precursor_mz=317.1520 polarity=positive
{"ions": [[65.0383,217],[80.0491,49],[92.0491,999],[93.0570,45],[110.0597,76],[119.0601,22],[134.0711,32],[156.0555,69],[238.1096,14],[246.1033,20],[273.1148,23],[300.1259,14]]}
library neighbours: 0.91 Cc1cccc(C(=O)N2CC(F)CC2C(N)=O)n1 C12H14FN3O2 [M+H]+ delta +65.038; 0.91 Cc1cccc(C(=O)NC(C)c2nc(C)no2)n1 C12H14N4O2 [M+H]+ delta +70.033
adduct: [M+H]+
formula: C18H16N6
smiles: Cc1cccc(-n2ncc3c(NCc4cccnc4)ncnc32)c1
instrument: Orbitrap ID-X
collision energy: NCE 60%
